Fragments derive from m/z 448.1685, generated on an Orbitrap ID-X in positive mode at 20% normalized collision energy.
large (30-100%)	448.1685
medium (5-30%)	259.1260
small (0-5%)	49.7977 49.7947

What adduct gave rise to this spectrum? [M+H]+
What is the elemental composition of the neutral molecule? C25H25N3O3S
What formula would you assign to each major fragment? 259.1260 C15H19N2S+
Proposed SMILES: CCc1sc(NC(=O)c2cc3c([nH]c2=O)CCCC3=O)nc1-c1ccc2c(c1)CCCC2
